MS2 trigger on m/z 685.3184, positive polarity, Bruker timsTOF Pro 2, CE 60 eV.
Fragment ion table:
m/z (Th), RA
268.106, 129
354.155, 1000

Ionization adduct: [2M+Na]+. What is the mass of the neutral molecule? 331.1644. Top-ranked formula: C16H21N5O3. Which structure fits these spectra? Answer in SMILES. COCc1n[nH]c(C2CN(C(=O)c3coc(C)n3)CC2C2CC2)n1.
